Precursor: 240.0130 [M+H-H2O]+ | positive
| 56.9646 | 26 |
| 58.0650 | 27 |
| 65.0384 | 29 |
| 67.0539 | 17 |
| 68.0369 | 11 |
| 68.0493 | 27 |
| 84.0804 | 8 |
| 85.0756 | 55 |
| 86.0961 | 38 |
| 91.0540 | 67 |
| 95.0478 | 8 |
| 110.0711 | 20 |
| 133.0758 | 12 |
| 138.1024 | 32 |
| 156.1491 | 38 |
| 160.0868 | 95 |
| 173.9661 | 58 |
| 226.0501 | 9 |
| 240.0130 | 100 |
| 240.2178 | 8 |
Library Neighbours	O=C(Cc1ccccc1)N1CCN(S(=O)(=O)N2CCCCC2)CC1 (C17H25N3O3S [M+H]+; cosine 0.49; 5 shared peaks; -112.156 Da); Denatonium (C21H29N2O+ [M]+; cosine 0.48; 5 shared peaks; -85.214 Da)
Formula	C9H12BrN3O
Precursor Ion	C9H11BrN3+
Rdbe	5
Name	1-{[(5-bromopyrimidin-4-yl)amino]methyl}cyclobutan-1-ol
Smiles	OC1(CNc2ncncc2Br)CCC1
Instrument	Orbitrap ID-X, MSn scans merged into one pseudo-MS2
Collision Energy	stepped or merged NCE 20/30/40/60
